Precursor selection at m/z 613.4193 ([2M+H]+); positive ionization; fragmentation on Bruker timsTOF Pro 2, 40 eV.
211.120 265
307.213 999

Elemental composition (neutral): C16H26N4O2. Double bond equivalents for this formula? 6. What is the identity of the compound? 2-[(2-methylcyclohexyl)oxy]-N-[1-(pyrrolidin-3-yl)-1H-pyrazol-3-yl]acetamide. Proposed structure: N1CCC(n2ccc(NC(=O)COC3CCCCC3C)n2)C1.
